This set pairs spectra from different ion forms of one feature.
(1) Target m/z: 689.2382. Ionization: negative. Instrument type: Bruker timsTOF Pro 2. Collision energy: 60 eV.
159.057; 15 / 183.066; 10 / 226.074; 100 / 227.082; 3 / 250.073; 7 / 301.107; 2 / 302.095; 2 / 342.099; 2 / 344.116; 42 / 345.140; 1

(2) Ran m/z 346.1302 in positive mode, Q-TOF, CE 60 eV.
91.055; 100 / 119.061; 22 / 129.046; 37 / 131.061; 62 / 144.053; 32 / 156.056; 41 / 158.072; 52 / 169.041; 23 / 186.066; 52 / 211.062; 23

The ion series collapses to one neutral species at 345.1227 from 689.2382 as [2M-H]-, 345.1229 from 346.1302 as [M+H]+.
- Provide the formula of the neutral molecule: C19H15N5O2
- Fragment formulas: from the [M+H]+ precursor, 211.062 C11H7N4O+; 91.055 C7H7+
- In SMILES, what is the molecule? O=c1[nH]c(NC2COc3ccccc32)nc2c1cnn2-c1ccccc1
- What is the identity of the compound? 6-[(2,3-dihydro-1-benzofuran-3-yl)amino]-1-phenyl-1H,4H,5H-pyrazolo[3,4-d]pyrimidin-4-one
